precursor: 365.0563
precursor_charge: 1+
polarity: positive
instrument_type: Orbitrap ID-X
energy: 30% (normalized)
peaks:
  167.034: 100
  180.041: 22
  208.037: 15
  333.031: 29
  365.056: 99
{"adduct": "[M+Na]+", "precursor_ion": "C17H14N2NaO4S+", "neutral_losses": "CH4O (methanol) to 333.031", "formula": "C17H14N2O4S", "name": "methyl 3-{[(8-quinolinyloxy)acetyl]amino}-2-thiophenecarboxylate", "smiles": "COC(=O)c1sccc1NC(=O)COc1cccc2cccnc12"}
